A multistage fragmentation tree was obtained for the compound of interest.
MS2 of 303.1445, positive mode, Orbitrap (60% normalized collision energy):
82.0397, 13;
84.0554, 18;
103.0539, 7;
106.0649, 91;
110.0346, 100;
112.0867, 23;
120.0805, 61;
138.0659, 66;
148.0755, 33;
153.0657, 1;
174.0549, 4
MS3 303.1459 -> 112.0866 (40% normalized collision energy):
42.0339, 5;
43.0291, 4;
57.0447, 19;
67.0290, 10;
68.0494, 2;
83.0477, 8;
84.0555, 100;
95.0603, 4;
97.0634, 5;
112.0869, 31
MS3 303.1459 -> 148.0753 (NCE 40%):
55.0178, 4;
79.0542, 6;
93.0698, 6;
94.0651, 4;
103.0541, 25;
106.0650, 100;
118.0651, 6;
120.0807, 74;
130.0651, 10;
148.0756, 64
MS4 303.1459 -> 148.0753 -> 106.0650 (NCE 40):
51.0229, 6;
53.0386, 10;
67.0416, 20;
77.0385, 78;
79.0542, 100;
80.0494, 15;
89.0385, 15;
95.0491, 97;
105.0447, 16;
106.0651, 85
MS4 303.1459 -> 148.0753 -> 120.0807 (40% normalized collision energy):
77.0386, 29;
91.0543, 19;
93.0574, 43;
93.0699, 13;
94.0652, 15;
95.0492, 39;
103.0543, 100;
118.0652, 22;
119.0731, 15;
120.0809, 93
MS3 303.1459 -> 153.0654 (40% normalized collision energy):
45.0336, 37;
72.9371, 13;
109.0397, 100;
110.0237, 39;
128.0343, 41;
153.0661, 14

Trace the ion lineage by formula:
C15H19N4O3+ -(C10H9NO3)-> C5H10N3+
C15H19N4O3+ -(C6H9N3O2)-> C9H10NO+ -(C2H2O)-> C7H8N+
C15H19N4O3+ -(C6H9N3O2)-> C9H10NO+ -(CO)-> C8H10N+
ADDUCT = [M+H]+
FORMULA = C15H18N4O3
SMILES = C(=O)(Nc1cccc(CCC(=O)O)c1)Nc1ccn(CC)n1
